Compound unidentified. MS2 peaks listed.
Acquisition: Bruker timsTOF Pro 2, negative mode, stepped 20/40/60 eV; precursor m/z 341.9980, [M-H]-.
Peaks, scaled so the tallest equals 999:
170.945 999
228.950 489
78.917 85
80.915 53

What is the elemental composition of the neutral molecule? C13H14BrNO5. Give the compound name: 4-[2-(4-bromophenoxy)acetyl]morpholine-3-carboxylic acid. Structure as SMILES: C1COCC(C(=O)O)N1C(=O)COc1ccc(Br)cc1.
